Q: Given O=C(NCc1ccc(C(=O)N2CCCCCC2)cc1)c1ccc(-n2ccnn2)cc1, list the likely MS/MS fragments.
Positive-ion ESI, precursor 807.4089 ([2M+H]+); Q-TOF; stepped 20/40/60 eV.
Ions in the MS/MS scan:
TALL: 404.208
MEDIUM: 216.141,305.097,188.140,188.143,277.097
Collision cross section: 282.6
